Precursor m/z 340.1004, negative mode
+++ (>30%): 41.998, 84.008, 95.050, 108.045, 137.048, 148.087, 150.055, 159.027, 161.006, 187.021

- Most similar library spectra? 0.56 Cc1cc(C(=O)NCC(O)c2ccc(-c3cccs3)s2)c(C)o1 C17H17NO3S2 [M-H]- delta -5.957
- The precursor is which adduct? [M-H]-
- What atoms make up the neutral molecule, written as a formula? C19H19NO3S
- Product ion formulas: 187.021 C11H7OS-, 108.045 C6H6NO-, 41.998 CNO-
- What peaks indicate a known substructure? 41.998 = cyanate
- RDB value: 11
- Compound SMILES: Cc1cc(C(=O)NCC(O)c2ccc(-c3ccsc3)cc2)c(C)o1
- Which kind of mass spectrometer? Orbitrap ID-X
- Collision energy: NCE 60%
